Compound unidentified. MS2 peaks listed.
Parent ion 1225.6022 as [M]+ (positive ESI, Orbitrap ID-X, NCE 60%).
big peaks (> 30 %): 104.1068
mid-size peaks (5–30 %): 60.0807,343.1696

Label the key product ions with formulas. 343.1696 C24H23O2+; 104.1068 C5H14NO+; 60.0807 C3H10N+. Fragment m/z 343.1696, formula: C24H23O2+. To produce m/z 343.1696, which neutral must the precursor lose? C39H62N8O15. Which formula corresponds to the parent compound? C63H85N8O17+. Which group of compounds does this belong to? Organic acids and derivatives > Carboxylic acids and derivatives. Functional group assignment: amide, lactam, phenol, alcohol, quaternary ammonium, benzene ring, pyrrolidine. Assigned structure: CCCCCOc1ccc(-c2ccc(-c3ccc(C(=O)NC4CC(O)C(OCC[N+](C)(C)C)NC(=O)C5C(O)C(C)CN5C(=O)C(C(C)O)NC(=O)C(C(O)C(O)c5ccc(O)cc5)NC(=O)C5CC(O)CN5C(=O)C(C(C)O)NC4=O)cc3)cc2)cc1. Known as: Rezafungin.
